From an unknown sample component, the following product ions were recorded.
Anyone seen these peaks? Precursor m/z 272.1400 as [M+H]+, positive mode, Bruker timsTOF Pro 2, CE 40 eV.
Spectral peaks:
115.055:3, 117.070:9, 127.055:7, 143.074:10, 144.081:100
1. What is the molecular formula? C15H17N3O2
2. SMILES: CCC1NC(=O)N(CCc2cc3ccccc3[nH]2)C1=O
